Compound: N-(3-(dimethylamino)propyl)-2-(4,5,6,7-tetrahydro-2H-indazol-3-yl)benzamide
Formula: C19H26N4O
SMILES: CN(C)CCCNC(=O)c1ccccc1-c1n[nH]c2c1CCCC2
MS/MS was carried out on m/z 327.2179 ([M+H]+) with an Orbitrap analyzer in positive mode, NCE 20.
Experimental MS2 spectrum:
abundant (>30%): 103.1229 / 225.1024 / 282.1603 / 327.2181
less abundant (5-30%): 86.0963 / 309.2076
